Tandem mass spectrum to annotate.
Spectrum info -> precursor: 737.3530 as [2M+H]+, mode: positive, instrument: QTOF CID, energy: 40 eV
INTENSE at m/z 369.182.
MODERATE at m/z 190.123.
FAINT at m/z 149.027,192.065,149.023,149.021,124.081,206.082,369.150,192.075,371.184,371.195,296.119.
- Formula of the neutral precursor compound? C21H24N2O4
- Chemical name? 3-[methyl({[(2S,3S)-4-methyl-3-phenylmorpholin-2-yl]methyl})carbamoyl]benzoic acid
- SMILES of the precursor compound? CN(CC1OCCN(C)C1c1ccccc1)C(=O)c1cccc(C(=O)O)c1
